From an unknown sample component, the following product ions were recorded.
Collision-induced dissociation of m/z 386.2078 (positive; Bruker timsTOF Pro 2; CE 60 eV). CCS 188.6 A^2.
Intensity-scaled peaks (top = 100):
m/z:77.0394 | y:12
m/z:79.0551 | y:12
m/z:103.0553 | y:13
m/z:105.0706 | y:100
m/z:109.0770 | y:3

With [M+H]+ as the ion type, we get M = 386.2078 - 1.0073 = 385.2005.
Elemental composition C21H27N3O4 (+1.0 ppm, RDBE 10), picked from 62 formulas within 10 ppm.
Fragment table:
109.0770 C6H9N2+, loss of C15H19NO4
105.0706 C8H9+, loss of C13H19N3O4
103.0553 C8H7+, loss of C13H21N3O4
79.0551 C6H7+, loss of C15H21N3O4
77.0394 C6H5+, loss of C15H23N3O4; phenyl
Which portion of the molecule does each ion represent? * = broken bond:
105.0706 *Cc1ccc(C)cc1
103.0553 *Cc1ccc(C)cc1
79.0551 *c1ccc(*)cc1
77.0394 *c1ccc(*)cc1
It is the C21H27N3O4 compound drawn as Cc1ccc(Cn2nc(C)c(CCC(=O)N3CCOC(C(=O)O)C3)c2C)cc1.
